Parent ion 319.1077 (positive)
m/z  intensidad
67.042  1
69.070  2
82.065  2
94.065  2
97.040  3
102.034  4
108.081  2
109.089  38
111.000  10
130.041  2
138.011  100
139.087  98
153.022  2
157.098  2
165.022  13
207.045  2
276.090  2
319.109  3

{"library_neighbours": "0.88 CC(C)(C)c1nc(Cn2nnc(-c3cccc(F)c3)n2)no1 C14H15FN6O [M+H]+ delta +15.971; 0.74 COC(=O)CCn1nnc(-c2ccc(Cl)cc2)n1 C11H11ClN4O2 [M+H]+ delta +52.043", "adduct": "[M+H]+", "candidate_formulas": "C14H15ClN6O (+2.6 ppm), C10H20ClFN2O6 (+3.2 ppm), C12H19N2O6P (+7.4 ppm), C17H11FN6 (-7.9 ppm); 72 CHNOPSFCl formulas within 10 ppm", "formula": "C14H15ClN6O", "fragments": "139.087 C7H11N2O+, 111.000 C6H4Cl+, 97.040 C4H5N2O+", "groups": "benzene ring, aryl chloride", "smiles": "CC(C)Cc1nc(Cn2nnc(-c3ccc(Cl)cc3)n2)no1", "instrument": "Bruker timsTOF Pro 2", "collision_energy": "40 eV", "ccs": "181.5"}
